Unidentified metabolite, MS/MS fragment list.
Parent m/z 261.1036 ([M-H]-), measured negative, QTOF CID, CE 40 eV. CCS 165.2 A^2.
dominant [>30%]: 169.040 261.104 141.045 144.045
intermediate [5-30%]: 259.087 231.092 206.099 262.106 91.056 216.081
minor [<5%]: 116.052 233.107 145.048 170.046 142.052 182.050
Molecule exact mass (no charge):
262.1106
Assign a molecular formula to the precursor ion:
C17H13N2O-
For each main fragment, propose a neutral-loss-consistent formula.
231.092 C16H11N2-, 169.040 C10H5N2O-, 141.045 C9H5N2-, 116.052 C8H6N-, 91.056 C7H7-
Assign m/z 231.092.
C16H11N2-
What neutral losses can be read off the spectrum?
CH2O (formaldehyde) to 231.092
What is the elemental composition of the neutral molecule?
C17H14N2O
Ring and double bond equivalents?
12
What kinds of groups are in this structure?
amide, benzene ring, pyridine
Any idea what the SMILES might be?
Cc1cccc(C(=O)Nc2cnc3ccccc3c2)c1
Compound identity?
3-methyl-N-(quinolin-3-yl)benzamide
